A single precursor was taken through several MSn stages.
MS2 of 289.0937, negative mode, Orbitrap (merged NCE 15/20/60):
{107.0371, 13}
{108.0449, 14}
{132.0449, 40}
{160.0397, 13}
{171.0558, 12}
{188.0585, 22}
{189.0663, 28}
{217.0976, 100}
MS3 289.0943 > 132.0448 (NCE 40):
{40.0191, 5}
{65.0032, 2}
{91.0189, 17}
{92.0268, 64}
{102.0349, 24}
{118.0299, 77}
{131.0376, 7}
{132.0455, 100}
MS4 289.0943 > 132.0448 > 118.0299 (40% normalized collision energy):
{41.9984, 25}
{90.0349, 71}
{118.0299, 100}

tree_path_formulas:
C13H13N4O4- -(C5H7N3O3)-> C8H6NO- -(CH2)-> C7H4NO-
By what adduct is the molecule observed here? [M-H]-. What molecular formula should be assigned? C13H14N4O4. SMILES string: CCOc1ccccc1NC(=O)c1cn(CC(=O)O)nn1.
